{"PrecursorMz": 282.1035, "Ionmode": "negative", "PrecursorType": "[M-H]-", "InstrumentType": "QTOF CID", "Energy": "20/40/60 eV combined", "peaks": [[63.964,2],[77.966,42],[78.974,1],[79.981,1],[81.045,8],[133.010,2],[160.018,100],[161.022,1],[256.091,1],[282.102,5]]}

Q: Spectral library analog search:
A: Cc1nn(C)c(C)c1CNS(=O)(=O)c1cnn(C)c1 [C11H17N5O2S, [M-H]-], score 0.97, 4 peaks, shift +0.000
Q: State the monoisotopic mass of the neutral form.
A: 283.1103
Q: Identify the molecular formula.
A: C11H17N5O2S
Q: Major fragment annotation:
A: 160.018 C4H6N3O2S-, 81.045 C4H5N2-, 77.966 NO2S-
Q: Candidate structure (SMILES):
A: Cc1c(C(C)NS(=O)(=O)c2cnn(C)c2)cnn1C
